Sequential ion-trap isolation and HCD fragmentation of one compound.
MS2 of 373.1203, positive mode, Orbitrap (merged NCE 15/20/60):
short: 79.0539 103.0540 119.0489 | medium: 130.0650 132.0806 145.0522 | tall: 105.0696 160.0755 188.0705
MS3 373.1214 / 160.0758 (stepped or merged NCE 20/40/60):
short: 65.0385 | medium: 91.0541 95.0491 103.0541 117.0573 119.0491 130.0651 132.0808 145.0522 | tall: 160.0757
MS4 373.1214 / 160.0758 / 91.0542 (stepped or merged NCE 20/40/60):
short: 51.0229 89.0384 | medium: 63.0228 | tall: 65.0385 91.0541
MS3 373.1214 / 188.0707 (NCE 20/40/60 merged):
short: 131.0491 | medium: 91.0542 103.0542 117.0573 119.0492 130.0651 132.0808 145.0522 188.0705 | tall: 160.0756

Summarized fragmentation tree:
C19H21N2O4S+, minus C9H11NO3S gives C10H10NO+, minus C3H3NO gives C7H7+
C19H21N2O4S+, minus C8H11NO2S gives C11H10NO2+
Which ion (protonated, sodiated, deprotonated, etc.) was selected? [M+H]+
Formula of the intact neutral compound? C19H20N2O4S
Structure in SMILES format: Cc1ccccc1CS(=O)(=O)NC(=O)CN1CCc2ccccc2C1=O
